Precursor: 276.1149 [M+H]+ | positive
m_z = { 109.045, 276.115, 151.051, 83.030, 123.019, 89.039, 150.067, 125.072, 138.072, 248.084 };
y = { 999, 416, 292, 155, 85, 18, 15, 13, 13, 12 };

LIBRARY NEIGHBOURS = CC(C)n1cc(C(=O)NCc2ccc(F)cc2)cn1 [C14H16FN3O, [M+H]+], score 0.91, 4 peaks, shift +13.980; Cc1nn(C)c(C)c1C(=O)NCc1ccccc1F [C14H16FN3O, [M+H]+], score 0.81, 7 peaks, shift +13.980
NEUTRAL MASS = 275.1070
CANDIDATE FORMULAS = C7H14FN9S (-0.2 ppm), C14H14FN3O2 (+2.2 ppm), C9H20F2NO4P (-7.9 ppm), C7H19F2N5S2 (+9.6 ppm); 22 CHNOPSFCl formulas within 10 ppm
FORMULA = C14H14FN3O2
RDBE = 9
NAME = N-[(4-fluorophenyl)methyl]-5H,6H,7H-pyrazolo[3,2-b][1,3]oxazine-3-carboxamide
SMILES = O=C(NCc1ccc(F)cc1)c1cnn2c1OCCC2
INSTRUMENT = Bruker timsTOF Pro 2
COLLISION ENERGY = 20/40/60 eV combined
CCS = 164.4
